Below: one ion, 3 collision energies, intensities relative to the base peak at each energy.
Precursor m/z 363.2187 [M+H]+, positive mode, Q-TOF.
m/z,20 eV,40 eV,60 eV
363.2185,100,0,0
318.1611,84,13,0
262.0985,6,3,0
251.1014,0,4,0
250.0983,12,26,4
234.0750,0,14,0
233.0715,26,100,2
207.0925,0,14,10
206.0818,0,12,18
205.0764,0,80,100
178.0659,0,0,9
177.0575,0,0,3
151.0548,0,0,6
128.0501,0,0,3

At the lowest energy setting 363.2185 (C22H27N4O+) is the base peak; at the highest, 205.0764 (C14H9N2+) is.
Fragments	318.1611 C20H20N3O+; 250.0983 C15H12N3O+; 233.0715 C15H9N2O+; 207.0925 C14H11N2+; 205.0764 C14H9N2+
Formula	C22H26N4O
Smiles	c1(-c2cc(C(=O)NCC(C(C)C)N(C)C)c3ccccc3n2)ccncc1
Name	N-[2-(dimethylamino)-3-methylbutyl]-2-(pyridin-4-yl)quinoline-4-carboxamide
